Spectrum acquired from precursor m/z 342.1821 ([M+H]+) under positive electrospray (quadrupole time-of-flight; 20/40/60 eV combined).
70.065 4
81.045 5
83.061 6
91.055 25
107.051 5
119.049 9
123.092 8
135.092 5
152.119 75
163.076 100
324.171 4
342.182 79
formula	C19H23N3O3
precursor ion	C19H24N3O3+
groups	amide; benzene ring; piperidine; pyrazole
smiles	CC(C(=O)N1CCCC(c2ccn[nH]2)C1)c1ccc2c(c1)OCCO2
